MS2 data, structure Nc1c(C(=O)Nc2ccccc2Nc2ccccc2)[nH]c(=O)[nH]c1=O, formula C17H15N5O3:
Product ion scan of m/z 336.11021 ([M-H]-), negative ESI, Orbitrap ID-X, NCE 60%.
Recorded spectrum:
41.99809	100	CNO-
65.01403	5	C3HN2-
69.00897	8
80.02492	2	C3H2N3-
82.04069	3	C3H4N3-
83.02467	34	C3H3N2O-
98.03561	12	C3H4N3O-
108.02004	2	C4H2N3O-
117.04559	25	C7H5N2-
126.03069	79	C4H4N3O2-
130.05341	3
132.03268	10
133.04053	17	C7H5N2O-
142.04089	12
166.06596	3	C12H8N-
183.09279	9	C12H11N2-
193.07690	6	C13H9N2-
209.07208	74	C13H9N2O-
220.08760	2
247.09921	3
